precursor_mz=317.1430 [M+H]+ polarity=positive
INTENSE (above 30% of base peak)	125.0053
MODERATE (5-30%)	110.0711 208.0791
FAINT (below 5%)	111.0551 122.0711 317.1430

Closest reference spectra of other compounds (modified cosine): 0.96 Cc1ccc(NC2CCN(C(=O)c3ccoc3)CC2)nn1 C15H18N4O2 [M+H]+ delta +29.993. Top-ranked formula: C16H20N4OS. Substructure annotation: amide, piperidine, thiophene, pyrimidine. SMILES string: Cc1csc(C(=O)N2CCC(Nc3cc(C)ncn3)CC2)c1. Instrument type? Orbitrap ID-X. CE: NCE 45%.
